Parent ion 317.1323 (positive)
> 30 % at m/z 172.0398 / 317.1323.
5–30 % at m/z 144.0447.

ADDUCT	[M+H]+
CANDIDATE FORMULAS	C11H19F3N2O5 (+1.3 ppm), C12H23F3N2S2 (-1.4 ppm), C17H20N2O2S (+1.5 ppm), C14H24N2O2S2 (-9.2 ppm), C13H16N8S (+10.0 ppm); 52 CHNOPSFCl formulas within 10 ppm
FORMULA	C17H20N2O2S
SMILES	CC(C)C1CN(C(=O)c2cc3ccccc3c(=O)[nH]2)CCS1
INSTRUMENT	Bruker timsTOF Pro 2
COLLISION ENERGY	20 eV
CCS	173.4
